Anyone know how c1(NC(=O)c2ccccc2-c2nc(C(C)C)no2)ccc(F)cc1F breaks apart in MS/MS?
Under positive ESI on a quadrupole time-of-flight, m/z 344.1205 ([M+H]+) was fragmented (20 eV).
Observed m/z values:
148.0404[2] / 173.0354[100] C9H5N2O2+ / 215.0821[8] C12H11N2O2+
Collision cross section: 177.4
